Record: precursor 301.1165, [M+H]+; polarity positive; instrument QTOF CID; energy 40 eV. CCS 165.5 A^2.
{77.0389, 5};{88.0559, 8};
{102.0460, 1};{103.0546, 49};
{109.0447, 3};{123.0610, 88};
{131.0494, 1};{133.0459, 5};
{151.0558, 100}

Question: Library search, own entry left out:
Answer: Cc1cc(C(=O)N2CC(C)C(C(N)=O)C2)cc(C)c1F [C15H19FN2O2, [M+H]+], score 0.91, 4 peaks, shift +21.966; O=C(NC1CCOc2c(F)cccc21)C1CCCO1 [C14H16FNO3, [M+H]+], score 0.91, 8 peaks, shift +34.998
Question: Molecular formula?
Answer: C14H15F3N2O2
Question: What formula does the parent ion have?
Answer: C14H16F3N2O2+
Question: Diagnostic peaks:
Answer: 109.0447 = fluorobenzyl, 77.0389 = phenyl
Question: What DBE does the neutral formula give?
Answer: 7
Question: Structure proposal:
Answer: O=C(NC1CC(F)(F)C1)NC1CCOc2ccc(F)cc21
